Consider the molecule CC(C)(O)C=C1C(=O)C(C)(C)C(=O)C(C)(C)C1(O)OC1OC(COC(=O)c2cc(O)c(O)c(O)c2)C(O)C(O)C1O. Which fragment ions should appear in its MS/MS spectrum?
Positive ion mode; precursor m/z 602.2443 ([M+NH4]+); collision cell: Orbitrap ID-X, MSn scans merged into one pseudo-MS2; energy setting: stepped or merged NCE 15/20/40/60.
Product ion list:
43.0179 79 C2H3O+
59.0491 179 C3H7O+
79.0542 73 C6H7+
81.0698 118 C6H9+
91.0542 153 C7H7+
105.0699 104 C8H9+
107.0855 196 C8H11+
109.1012 92 C8H13+
133.0650 68 C9H9O+
135.0806 67 C9H11O+
135.1170 102
137.0962 81 C9H13O+
149.1327 83
153.0184 201 C7H5O4+
177.1277 122 C12H17O+
179.1070 106 C11H15O2+
193.1590 313 C13H21O+
209.1540 681 C13H21O2+
221.1541 286 C14H21O2+
237.1490 999 C14H21O3+
